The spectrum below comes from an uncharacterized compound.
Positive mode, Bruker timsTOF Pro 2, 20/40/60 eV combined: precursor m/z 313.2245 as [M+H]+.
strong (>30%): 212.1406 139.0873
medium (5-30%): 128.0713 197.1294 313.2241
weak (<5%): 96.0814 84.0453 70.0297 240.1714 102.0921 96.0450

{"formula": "C15H28N4O3", "groups": "amide, tertiary amine, urea, piperidine", "smiles": "CN(C)C(=O)CN1CCC(NC(=O)N2CCCOCC2)CC1"}
